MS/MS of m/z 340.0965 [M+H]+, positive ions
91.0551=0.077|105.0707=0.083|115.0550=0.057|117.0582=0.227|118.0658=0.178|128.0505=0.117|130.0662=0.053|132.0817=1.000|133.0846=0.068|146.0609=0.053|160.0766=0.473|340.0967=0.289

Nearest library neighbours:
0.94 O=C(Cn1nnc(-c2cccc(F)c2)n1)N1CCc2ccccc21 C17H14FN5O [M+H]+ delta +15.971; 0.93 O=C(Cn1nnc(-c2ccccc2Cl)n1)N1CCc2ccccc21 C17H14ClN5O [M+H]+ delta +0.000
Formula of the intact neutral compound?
C17H14ClN5O
Any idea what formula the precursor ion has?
C17H15ClN5O+
Elucidated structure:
O=C(Cn1nnc(-c2cccc(Cl)c2)n1)N1CCc2ccccc21
What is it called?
2-[5-(3-chlorophenyl)-2H-1,2,3,4-tetrazol-2-yl]-1-(2,3-dihydro-1H-indol-1-yl)ethan-1-one
Instrument:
Bruker timsTOF Pro 2
Energy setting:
stepped 20/40/60 eV
CCS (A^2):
186.0
